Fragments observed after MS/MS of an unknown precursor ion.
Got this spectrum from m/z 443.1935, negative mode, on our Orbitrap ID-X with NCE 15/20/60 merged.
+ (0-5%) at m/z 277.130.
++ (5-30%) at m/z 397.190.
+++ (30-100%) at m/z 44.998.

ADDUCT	[M+HCOO]-
FORMULA	C21H26N4O4
SMILES	COc1cccc(OC)c1C(=O)NCc1cccnc1N1CCC(C(N)=O)CC1
